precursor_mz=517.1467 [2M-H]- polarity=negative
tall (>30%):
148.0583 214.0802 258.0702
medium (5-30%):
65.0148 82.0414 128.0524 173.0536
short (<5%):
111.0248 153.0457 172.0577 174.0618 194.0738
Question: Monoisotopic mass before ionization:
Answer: 259.0768
Question: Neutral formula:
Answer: C10H11F2N3O3
Question: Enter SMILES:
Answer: O=C(CC1CC(F)(F)C1)Nc1cc(C(=O)O)[nH]n1
Question: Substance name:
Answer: 3-[2-(3,3-difluorocyclobutyl)acetamido]-1H-pyrazole-5-carboxylic acid
Question: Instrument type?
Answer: Bruker timsTOF Pro 2
Question: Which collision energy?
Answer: 40 eV
Question: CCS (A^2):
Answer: 227.8
